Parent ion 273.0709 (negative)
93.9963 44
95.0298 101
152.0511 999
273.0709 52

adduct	[M-H]-
neutral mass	274.0787
formula	C11H15FN2O3S
smiles	CN(CCNS(C)(=O)=O)C(=O)c1ccc(F)cc1
instrument	Orbitrap ID-X
collision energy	30% (normalized)
